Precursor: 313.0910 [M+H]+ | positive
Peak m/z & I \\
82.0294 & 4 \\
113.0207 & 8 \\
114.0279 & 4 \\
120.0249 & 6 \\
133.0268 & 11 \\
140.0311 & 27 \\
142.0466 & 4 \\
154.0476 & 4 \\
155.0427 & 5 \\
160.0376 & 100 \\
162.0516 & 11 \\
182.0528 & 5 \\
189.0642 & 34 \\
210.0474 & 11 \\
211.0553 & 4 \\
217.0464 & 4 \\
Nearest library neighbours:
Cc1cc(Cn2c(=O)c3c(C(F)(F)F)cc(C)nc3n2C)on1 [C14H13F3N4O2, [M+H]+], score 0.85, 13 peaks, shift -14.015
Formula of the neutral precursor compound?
C13H11F3N4O2
Compound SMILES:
Cc1cc(C(F)(F)F)c2c(=O)n(Cc3ccon3)n(C)c2n1
Instrument:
Bruker timsTOF Pro 2
Energy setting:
60 eV
Collision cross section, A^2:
160.9
